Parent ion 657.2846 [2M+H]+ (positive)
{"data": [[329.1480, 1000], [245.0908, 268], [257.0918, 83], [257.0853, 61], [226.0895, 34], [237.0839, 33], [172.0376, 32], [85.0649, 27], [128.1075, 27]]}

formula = C16H19F3N2O2
smiles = O=C1C(NC2CCOCC2)CCN1c1ccccc1C(F)(F)F
instrument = Bruker timsTOF Pro 2
collision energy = 40 eV
ccs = 237.2
